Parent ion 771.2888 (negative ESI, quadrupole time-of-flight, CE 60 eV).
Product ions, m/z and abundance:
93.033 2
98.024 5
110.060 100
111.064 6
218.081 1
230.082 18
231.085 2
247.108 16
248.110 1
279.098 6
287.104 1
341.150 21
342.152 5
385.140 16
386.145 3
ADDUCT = [2M-H]-
FORMULA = C20H22N2O6
SMILES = COc1ccc(CN2CC(C(=O)NCc3cc(C(=O)O)c(C)o3)CC2=O)cc1
